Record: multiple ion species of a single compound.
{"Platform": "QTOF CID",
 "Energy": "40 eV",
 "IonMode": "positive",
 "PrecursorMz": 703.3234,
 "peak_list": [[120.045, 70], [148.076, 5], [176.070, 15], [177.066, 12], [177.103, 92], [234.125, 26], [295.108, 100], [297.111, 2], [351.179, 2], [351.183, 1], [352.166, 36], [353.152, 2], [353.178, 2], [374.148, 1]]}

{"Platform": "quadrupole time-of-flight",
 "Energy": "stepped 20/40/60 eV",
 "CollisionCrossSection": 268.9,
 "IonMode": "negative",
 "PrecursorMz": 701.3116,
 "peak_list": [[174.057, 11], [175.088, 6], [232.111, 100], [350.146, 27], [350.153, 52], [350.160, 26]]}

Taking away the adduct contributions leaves 351.1581 from 703.3234 as [2M+H]+; 351.1594 from 701.3116 as [2M-H]-.
Which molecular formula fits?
C20H21N3O3
Assigned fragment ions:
from the [2M+H]+ precursor, 352.166 C20H22N3O3+, 295.108 C17H15N2O3+, 234.125 C12H16N3O2+, 177.103 C10H13N2O+, 120.045 C7H6NO+
Give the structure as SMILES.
O=C(Cc1ccccc1)NCC(=O)Nc1ccc(C(=O)NC2CC2)cc1
Substance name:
N-cyclopropyl-4-[2-(2-phenylacetamido)acetamido]benzamide
